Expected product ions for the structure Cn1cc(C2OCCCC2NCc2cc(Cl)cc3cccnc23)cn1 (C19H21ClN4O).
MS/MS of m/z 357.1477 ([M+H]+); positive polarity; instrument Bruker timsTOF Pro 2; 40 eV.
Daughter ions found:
mz = [83.049, 83.060, 95.061, 109.040, 109.077, 123.056, 124.076, 136.088, 137.072, 165.103, 176.027];
int = [27, 56, 836, 28, 147, 49, 29, 34, 347, 999, 275];
annotation = ["C5H7O+", "C4H7N2+", "C5H7N2+", "C5H5N2O+", "C6H9N2+", "C6H7N2O+", "C7H10NO+", "C7H10N3+", "C7H9N2O+", "C9H13N2O+", "C10H7ClN+"]
CCS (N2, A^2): 182.1
